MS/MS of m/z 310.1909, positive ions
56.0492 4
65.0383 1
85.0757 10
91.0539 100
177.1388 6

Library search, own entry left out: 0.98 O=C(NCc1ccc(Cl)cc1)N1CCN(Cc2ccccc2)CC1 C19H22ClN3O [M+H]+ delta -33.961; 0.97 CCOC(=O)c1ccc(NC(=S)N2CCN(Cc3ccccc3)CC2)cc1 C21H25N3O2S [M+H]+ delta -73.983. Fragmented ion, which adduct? [M+H]+. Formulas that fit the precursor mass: C9H21F2N9O (-0.3 ppm), C11H27N5O3S (+0.5 ppm), C19H23N3O (-1.6 ppm), C11H25ClFN7 (-2.5 ppm), C14H23F4N3 (+2.6 ppm); 6 CHNOPSFCl formulas within 5 ppm. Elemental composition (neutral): C19H23N3O. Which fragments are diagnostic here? 91.0539 = benzyl/tropylium. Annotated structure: c1ccc(NC(=O)N2CCN(Cc3ccccc3)CC2)cc1C. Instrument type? Orbitrap ID-X. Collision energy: 60% (normalized).
